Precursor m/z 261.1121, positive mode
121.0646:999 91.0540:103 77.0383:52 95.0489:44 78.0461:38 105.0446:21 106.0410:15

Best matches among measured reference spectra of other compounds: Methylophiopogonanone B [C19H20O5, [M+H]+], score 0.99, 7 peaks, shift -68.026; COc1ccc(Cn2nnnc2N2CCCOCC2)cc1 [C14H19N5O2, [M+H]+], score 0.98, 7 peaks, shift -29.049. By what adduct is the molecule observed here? [M+H]+. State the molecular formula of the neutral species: C15H16O4. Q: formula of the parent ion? C15H17O4+. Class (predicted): Phenylpropanoids and polyketides / Kavalactones. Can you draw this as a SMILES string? COc1ccc(CCc2cc(OC)cc(=O)o2)cc1. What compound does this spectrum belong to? 7,8-Dihydroyangonin. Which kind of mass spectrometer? Orbitrap ID-X. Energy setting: 60% (normalized).
